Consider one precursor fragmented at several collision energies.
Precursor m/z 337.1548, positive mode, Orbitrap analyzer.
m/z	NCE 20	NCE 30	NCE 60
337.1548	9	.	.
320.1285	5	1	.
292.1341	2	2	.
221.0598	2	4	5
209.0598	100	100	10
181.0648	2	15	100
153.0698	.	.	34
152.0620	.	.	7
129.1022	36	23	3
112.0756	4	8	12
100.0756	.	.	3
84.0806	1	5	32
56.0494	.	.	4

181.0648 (C13H9O+) becomes the base peak at high energy, while 209.0598 (C14H9O2+) holds that role at low energy.
Ion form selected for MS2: [M+H]+
Main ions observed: 209.0598 C14H9O2+, 181.0648 C13H9O+, 153.0698 C12H9+, 129.1022 C6H13N2O+, 112.0756 C6H10NO+, 84.0806 C5H10N+
Empirical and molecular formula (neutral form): C20H20N2O3
Annotation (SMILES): NC(=O)C1CCCN(C(=O)Cc2cc3c(ccc4ccccc43)o2)C1
